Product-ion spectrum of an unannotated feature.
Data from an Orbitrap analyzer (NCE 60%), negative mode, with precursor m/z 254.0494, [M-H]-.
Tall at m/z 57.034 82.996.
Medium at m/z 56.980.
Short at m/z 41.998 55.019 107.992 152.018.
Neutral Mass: 255.0565
Diagnostic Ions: 41.998 = cyanate
Formula: C11H13NO4S
Smiles: O=C(O)CC1COCCN1C(=O)c1ccsc1
